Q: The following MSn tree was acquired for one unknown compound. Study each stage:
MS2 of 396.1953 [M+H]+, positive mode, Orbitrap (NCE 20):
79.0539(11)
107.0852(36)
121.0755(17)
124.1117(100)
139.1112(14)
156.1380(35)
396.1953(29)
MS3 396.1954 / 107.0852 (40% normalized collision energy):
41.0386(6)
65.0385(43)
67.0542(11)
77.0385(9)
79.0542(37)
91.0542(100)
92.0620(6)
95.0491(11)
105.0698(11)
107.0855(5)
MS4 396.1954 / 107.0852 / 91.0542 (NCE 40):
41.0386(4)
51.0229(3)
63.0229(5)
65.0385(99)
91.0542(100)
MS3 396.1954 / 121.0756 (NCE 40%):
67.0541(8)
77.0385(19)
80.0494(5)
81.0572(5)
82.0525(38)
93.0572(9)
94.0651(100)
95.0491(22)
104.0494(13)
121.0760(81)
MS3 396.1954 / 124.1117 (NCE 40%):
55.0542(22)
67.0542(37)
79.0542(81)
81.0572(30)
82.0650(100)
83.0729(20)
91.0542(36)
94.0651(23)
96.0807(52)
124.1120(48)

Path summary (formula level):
C19H30N3O4S+, minus C11H19N3O4S gives C8H11+, minus CH4 gives C7H7+
C19H30N3O4S+, minus C12H21NO4S gives C7H9N2+
C19H30N3O4S+, minus C11H16N2O4S gives C8H14N+
Question: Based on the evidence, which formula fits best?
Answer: C19H29N3O4S
Question: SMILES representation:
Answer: CCS(=O)(=O)Nc1ccc(NC(=O)NC2C(C)C(OC)C23CCC3)cc1C
